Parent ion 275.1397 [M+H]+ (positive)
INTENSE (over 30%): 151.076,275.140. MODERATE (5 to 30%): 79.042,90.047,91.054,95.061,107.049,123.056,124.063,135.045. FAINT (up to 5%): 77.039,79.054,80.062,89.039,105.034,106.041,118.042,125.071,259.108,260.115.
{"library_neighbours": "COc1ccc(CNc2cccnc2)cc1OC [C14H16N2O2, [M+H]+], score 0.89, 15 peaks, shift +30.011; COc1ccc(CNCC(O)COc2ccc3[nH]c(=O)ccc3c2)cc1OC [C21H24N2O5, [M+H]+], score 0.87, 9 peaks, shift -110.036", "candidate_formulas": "C15H18N2O3 (+2.5 ppm), C12H22ClF3O (+4.7 ppm), C11H22F3O2P (+5.4 ppm), C13H15FN6 (-6.6 ppm), C15H21ClF2 (+8.9 ppm); 19 CHNOPSFCl formulas within 10 ppm", "formula": "C15H18N2O3", "precursor_ion": "C15H19N2O3+", "fragments": "151.076 C9H11O2+; 135.045 C8H7O2+; 124.063 C6H8N2O+; 107.049 C7H7O+; 79.042 C5H5N+", "diagnostic_ions": "107.049 = hydroxybenzyl, 91.054 = benzyl/tropylium, 77.039 = phenyl", "smiles": "COc1ccncc1NCc1ccc(OC)c(OC)c1", "instrument": "Bruker timsTOF Pro 2", "collision_energy": "stepped 20/40/60 eV", "ccs": "168.9"}
